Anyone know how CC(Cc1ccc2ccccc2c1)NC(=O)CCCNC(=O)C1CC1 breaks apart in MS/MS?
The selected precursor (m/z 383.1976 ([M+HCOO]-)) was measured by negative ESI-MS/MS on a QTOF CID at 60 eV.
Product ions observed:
84.045 (15, C4H6NO-), 141.071 (100, C11H9-), 151.087 (16, C8H11N2O-)
CCS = 195.3
